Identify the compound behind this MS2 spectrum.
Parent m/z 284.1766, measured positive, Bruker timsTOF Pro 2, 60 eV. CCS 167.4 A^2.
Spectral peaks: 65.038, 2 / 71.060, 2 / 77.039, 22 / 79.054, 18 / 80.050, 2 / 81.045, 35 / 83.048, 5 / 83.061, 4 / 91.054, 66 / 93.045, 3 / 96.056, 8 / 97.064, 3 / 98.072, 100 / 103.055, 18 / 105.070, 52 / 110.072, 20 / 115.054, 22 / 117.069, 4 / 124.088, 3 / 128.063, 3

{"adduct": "[M+H]+", "neutral_mass": "283.1685", "fragments": "105.070 C8H9+; 98.072 C4H8N3+; 91.054 C7H7+", "diagnostic_ions": "91.054 = benzyl/tropylium, 77.039 = phenyl", "formula": "C17H21N3O", "smiles": "c1cccc(CCC(=O)Nc2c(C)cnn2CC2CC2)c1"}
